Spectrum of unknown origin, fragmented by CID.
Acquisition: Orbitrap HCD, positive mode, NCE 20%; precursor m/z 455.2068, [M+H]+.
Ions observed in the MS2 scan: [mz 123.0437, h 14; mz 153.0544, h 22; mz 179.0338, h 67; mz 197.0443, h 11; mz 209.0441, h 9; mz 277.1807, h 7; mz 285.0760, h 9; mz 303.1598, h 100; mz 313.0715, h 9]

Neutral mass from [M+H]+: 455.2068 - 1.0073 = 454.1995 Da.
Mass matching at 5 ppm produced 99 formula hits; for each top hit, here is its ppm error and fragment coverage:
C17H32F2N6O2S2 -0.2 ppm, 100%
C26H30O7 +0.8 ppm, 100%
C24H32F2O4S +1.3 ppm, 100%
C23H31FO8 -1.7 ppm, 96%
Fragment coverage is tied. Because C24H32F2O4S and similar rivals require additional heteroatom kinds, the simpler C26H30O7 is chosen (+0.8 ppm; RDBE 12).
Top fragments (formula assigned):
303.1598 C18H23O4+, loss of C8H8O3
197.0443 C9H9O5+, loss of C17H22O2
179.0338 C9H7O4+, loss of C17H24O3
153.0544 C8H9O3+, loss of C18H22O4
123.0437 C7H7O2+, loss of C19H24O5
We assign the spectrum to Kushenol I, formula C26H30O7, SMILES c12c(CC(CC=C(C)C)C(=C)C)c(O)cc(OC)c1C(=O)C(O)C(c1ccc(O)cc1O)O2.
